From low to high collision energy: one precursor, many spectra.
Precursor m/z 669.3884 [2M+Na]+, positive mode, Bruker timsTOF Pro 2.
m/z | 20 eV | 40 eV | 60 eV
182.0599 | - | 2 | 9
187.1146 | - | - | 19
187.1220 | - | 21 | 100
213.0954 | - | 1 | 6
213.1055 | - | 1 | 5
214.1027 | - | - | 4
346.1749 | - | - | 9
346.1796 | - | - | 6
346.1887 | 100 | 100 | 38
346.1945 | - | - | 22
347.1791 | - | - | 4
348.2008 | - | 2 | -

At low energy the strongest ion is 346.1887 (C20H25N3NaO+), but at high energy 187.1220 (C12H15N2+) outgrows it.
formula: C20H25N3O
smiles: Cc1cccnc1C(NC(=O)NC1Cc2ccccc2C1)C(C)C
name: 3-(2,3-dihydro-1H-inden-2-yl)-1-[2-methyl-1-(3-methylpyridin-2-yl)propyl]urea
